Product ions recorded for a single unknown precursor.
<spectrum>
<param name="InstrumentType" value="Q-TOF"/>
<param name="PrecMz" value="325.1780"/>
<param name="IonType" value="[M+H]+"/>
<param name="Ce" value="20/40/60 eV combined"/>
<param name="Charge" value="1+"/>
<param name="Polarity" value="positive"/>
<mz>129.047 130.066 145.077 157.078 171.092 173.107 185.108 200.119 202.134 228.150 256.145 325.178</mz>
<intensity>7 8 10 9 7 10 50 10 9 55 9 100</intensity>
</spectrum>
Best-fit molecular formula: C17H20N6O
Candidate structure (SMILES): CC(C(=O)N1CCCN(c2ccccc2C#N)CC1)n1cncn1
